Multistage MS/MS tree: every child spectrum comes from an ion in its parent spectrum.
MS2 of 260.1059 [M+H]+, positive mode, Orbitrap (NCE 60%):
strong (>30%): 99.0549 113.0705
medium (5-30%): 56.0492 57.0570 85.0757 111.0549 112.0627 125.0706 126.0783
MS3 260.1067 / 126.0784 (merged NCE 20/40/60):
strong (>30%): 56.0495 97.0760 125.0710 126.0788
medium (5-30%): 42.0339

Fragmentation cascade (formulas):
C10H18N3O3S+, minus C4H8NO2S gives C6H10N2O+
- Formula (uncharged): C10H17N3O3S
- Annotation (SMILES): C1CC1S(=O)(=O)N1CCN2C(=O)N(C)CC2C1
